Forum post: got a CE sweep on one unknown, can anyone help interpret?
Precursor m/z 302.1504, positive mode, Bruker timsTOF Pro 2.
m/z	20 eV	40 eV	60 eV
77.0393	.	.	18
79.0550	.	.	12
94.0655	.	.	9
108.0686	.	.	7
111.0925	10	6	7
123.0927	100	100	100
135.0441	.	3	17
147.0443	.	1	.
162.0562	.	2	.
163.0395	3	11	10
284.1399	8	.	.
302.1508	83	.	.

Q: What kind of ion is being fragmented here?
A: [M+H]+
Q: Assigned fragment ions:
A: 163.0395 C9H7O3+, 135.0441 C8H7O2+, 123.0927 C7H11N2+, 79.0550 C6H7+, 77.0393 C6H5+
Q: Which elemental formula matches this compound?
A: C16H19N3O3
Q: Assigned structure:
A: Cc1ccc(C(=O)NCc2c(C)nn(C)c2C)cc1C(=O)O
Q: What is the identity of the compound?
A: 2-methyl-5-{[(1,3,5-trimethyl-1H-pyrazol-4-yl)methyl]carbamoyl}benzoic acid
